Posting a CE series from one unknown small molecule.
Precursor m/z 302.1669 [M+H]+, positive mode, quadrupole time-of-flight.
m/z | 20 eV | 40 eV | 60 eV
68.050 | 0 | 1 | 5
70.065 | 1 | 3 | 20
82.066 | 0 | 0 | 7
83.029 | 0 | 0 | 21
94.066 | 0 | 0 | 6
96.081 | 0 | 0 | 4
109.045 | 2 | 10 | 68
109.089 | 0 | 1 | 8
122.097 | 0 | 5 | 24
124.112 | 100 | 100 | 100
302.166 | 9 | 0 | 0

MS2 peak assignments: 124.112 C8H14N+; 109.045 C7H6F+; 70.065 C4H8N+. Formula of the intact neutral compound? C17H20FN3O. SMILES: CC(=C)CN1CCCC1c1nc(Cc2ccc(F)cc2)no1. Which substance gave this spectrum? 3-[(4-fluorophenyl)methyl]-5-[1-(2-methylprop-2-en-1-yl)pyrrolidin-2-yl]-1,2,4-oxadiazole.
